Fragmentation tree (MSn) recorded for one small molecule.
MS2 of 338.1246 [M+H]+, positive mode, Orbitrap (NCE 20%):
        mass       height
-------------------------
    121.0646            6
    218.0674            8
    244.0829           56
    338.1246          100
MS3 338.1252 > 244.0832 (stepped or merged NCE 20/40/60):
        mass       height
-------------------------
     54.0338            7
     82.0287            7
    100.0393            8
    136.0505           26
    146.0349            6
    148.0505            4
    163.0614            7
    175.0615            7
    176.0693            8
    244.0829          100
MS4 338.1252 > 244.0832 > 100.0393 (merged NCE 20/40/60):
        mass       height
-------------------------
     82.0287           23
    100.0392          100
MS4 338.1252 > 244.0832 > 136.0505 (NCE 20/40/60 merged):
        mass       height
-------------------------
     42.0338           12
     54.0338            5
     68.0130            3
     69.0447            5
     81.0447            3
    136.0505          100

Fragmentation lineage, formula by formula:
C17H16N5O3+ -(C6H6O)-> C11H10N5O2+
Question: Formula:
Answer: C17H15N5O3
Question: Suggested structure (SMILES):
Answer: O=c1c2cnn(CCOc3ccccc3)c2ncn1Cc1ccon1
